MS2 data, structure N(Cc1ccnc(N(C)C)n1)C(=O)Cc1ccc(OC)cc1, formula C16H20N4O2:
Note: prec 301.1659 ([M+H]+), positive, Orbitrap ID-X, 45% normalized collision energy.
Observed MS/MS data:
intense: 121.065; 153.114; 152.106
moderate: 136.087
faint: 124.087; 175.098
